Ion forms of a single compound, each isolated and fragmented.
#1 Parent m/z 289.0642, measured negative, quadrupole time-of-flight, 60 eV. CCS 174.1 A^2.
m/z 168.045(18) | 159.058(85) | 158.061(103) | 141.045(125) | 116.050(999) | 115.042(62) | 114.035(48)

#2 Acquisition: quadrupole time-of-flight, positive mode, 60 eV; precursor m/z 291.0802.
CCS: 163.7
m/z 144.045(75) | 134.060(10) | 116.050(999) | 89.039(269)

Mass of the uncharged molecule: 290.0715 from 289.0642 as [M-H]-; 290.0729 from 291.0802 as [M+H]+.
Question: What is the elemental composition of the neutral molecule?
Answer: C14H14N2O3S
Question: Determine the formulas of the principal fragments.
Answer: from the [M+H]+ precursor, 144.045 C9H6NO+; 116.050 C8H6N+
Question: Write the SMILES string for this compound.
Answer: O=C(NC1(C(=O)O)CCSC1)c1cccc2cc[nH]c12
